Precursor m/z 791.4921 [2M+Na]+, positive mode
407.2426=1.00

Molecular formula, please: C22H32N4O2
Which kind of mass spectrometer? Bruker timsTOF Pro 2
Energy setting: 60 eV
Collision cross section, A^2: 287.6
